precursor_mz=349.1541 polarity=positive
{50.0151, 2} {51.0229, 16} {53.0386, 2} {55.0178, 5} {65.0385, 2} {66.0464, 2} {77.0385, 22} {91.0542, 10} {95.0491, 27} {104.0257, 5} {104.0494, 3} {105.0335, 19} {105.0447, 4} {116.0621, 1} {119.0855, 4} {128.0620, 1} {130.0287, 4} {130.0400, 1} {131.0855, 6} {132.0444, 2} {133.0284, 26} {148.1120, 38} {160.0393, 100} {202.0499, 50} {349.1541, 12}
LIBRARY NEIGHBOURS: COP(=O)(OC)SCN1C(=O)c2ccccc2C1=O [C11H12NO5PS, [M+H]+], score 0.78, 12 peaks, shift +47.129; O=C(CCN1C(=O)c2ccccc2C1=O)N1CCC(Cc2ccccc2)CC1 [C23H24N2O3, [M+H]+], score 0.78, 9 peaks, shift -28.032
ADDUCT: [M+H]+
NEUTRAL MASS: 348.1474
FORMULA: C21H20N2O3
FRAGMENTS: 202.0499 C11H8NO3+; 160.0393 C9H6NO2+; 148.1120 C10H14N+
GROUPS: amide; imide; benzene ring
SMILES: CC1CN(C(=O)CCN2C(=O)c3ccccc3C2=O)Cc2ccccc21
INSTRUMENT: Orbitrap ID-X, MSn scans merged into one pseudo-MS2
COLLISION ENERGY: merged NCE 20/30/40/60
